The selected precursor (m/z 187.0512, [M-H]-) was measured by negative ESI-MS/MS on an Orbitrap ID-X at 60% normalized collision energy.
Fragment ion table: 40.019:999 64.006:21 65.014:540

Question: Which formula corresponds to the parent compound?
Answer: C10H8N2O2
Question: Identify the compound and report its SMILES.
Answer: O=C(O)c1cc(-c2ccccc2)n[nH]1
